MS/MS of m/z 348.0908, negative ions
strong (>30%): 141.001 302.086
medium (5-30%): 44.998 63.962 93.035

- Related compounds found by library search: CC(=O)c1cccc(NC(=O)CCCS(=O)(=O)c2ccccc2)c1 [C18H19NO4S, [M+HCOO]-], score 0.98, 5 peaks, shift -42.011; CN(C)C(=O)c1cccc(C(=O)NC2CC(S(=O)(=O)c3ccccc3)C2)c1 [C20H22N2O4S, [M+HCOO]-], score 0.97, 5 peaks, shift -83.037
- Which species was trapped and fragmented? [M+HCOO]-
- Neutral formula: C16H17NO3S
- formula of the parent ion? C17H18NO5S-
- Which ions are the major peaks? 302.086 C16H16NO3S-, 141.001 C6H5O2S-, 63.962 O2S-
- Tentative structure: Cc1ccccc1NC(=O)CCS(=O)(=O)c1ccccc1
- Instrument: Orbitrap ID-X
- Collision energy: stepped or merged NCE 15/20/60
